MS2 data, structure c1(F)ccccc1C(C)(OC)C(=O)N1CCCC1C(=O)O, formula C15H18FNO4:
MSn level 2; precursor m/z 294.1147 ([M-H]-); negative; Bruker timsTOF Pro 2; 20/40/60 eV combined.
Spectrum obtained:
95.031   5 = C6H4F- | 154.087   4 = C8H12NO2- | 163.056   3 = C10H8FO- | 170.062   3 | 181.053   3 | 182.061   3 | 190.068   5 = C11H9FNO- | 196.077   3 = C13H10NO- | 198.093   43 = C13H12NO- | 218.099   13 = C13H13FNO- | 294.115   100 = C15H17FNO4-
CCS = 166.8
